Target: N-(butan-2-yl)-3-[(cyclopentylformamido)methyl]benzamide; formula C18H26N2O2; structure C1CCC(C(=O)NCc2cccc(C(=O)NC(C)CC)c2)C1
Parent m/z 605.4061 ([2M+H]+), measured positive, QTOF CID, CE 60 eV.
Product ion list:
              No.           peak_mz RelativeIntensity        assignment
-----------------------------------------------------------------------
                1           119.050              15.4            C8H7O+
                2           134.060               6.8           C8H8NO+
                3           190.122               2.7         C12H16NO+
                4           230.118             100.0        C14H16NO2+
                5           303.207               2.8       C18H27N2O2+
Collision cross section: 251.0
